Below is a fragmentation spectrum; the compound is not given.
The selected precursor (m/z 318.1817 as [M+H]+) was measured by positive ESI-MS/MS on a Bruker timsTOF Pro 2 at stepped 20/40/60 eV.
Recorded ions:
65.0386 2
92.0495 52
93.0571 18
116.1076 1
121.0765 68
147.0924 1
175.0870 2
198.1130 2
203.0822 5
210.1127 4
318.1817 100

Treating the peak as [M+H]+ leaves a neutral of 318.1817 - 1.0073 = 317.1744 Da.
formula_candidates=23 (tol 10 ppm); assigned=C17H23N3O3; error=+1.5 ppm; rdbe=8
Main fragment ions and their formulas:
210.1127 C11H16NO3+, loss of C6H8N2
203.0822 C11H11N2O2+, loss of C6H13NO
121.0765 C7H9N2+, loss of C10H15NO3
93.0571 C6H7N+, loss of C11H17N2O3
92.0495 C6H6N+, loss of C11H18N2O3
The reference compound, CCC1CN(C(=O)C2CC(=O)N(Cc3ccccn3)C2)CCO1, has the formula C17H23N3O3.
